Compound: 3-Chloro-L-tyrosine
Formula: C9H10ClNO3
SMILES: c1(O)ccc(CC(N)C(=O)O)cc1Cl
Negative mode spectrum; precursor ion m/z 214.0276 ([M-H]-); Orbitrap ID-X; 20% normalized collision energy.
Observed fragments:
> 30 %: 197.0003 [C9H6ClO3-], 214.0269 [C9H9ClNO3-] | 5–30 %: 61.9879, 72.0086 [C2H2NO2-], 117.0342 [C8H5O-], 126.9952 [C6H4ClO-], 134.0607 [C8H8NO-], 140.0029 [C7H5ClO-], 153.0107 [C8H6ClO-]
